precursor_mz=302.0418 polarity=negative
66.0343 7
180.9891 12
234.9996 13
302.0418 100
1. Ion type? [M-H]-
2. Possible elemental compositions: C14H13N3OS2 (-3.1 ppm), C12H4F3N7 (+3.5 ppm), C6H15ClFN7S2 (-4.0 ppm), C8H18ClN3O3S2 (+4.2 ppm), C9H16F2NO4PS (-4.9 ppm); 29 CHNOPSFCl formulas within 5 ppm
3. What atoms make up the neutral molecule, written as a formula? C14H13N3OS2
4. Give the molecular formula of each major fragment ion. 234.9996 C10H7N2OS2-; 180.9891 C7H5N2S2-; 66.0343 C4H4N-
5. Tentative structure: O=C(CCn1cccc1)Nc1nc(-c2cccs2)cs1
6. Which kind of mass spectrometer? Orbitrap ID-X
7. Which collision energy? NCE 20%
